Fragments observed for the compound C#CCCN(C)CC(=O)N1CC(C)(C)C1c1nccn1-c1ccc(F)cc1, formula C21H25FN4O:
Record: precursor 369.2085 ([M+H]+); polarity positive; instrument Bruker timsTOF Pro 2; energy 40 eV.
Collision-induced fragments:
80.0498 3
81.0571 11
94.0656 3
96.0808 32
136.0556 5
217.1143 100
230.0729 4
Collision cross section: 184.8
